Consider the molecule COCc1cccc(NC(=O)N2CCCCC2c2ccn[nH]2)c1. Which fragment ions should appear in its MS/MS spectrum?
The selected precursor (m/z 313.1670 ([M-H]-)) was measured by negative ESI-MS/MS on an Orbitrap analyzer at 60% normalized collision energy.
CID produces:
HIGH, > 30 %:
67.0297 [C3H3N2-] 150.1031 [C8H12N3-]
MID, 5–30 %:
148.0875 [C8H10N3-]
LOW, ≤ 5 %:
40.0188 [C2H2N-]
